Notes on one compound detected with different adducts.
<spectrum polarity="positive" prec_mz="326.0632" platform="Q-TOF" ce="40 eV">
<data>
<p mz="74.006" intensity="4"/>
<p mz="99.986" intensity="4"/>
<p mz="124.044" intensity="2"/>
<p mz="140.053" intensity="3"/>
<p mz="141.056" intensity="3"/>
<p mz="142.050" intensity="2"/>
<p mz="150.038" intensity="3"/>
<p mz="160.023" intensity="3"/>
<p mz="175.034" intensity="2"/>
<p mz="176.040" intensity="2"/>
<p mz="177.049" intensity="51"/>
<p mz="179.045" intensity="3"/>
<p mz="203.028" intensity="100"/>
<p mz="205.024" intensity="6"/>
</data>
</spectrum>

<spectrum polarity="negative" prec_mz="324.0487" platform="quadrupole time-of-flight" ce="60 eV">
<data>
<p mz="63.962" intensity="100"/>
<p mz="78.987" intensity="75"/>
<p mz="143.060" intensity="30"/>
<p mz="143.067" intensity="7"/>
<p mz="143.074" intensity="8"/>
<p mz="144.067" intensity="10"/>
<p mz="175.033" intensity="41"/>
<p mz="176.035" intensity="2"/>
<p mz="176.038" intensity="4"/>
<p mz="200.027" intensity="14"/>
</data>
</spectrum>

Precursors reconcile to 325.0559 from 326.0632 as [M+H]+; 325.0560 from 324.0487 as [M-H]-.
Proposed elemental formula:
C13H15N3O3S2
Assign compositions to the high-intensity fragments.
from the [M+H]+ precursor, 203.028 C10H7N2OS+, 177.049 C9H9N2S+, 74.006 C2H4NS+
Write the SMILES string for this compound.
CS(=O)(=O)CCNC(=O)Nc1cc(-c2ccccc2)ns1
